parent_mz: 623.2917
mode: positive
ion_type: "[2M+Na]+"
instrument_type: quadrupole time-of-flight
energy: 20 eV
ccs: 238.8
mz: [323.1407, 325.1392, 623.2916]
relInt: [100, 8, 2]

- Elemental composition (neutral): C14H24N2O3S
- Formula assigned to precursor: C28H48N4NaO6S2+
